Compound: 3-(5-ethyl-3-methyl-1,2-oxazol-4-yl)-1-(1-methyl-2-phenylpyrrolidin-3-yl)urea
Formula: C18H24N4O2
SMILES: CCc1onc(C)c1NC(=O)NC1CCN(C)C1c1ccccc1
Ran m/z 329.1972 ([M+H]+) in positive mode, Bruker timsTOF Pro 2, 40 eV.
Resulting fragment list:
over 30%: 160.1129 [C11H14N+] | 5 to 30%: 203.1185 [C12H15N2O+] 177.1395 [C11H17N2+] 158.0973 [C11H12N+] 146.0969 [C10H12N+] 134.0970 [C9H12N+] 129.0706 [C10H9+] 120.0817 [C8H10N+] 117.0704 [C9H9+] 115.0547 [C9H7+] | up to 5%: 145.0893 [C10H11N+] 132.0820 [C9H10N+] 131.0862 [C10H11+] 110.0606 [C6H8NO+] 91.0547 [C7H7+]
Collision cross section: 182.8
